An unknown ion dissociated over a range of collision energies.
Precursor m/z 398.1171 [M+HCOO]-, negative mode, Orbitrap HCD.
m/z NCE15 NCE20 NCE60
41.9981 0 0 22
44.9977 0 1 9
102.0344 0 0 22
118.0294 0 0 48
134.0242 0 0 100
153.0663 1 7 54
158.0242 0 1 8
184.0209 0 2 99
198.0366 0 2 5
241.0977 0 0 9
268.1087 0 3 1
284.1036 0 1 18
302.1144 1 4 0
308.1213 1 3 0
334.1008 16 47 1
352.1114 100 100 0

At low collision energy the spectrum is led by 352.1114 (C16H16F2N3O4-); at high energy, 134.0242 (C7H4NO2-) takes over.
Question: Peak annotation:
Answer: 352.1114 C16H16F2N3O4-; 334.1008 C16H14F2N3O3-; 284.1036 C15H14N3O3-; 153.0663 C7H9N2O2-; 134.0242 C7H4NO2-; 118.0294 C7H4NO-; 102.0344 C7H4N-; 41.9981 CNO-
Question: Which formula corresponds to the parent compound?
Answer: C16H17F2N3O4
Question: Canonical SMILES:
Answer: C1(NC(=O)CN2C(=O)C(F)(F)Oc3ccccc32)(C(N)=O)CCCC1
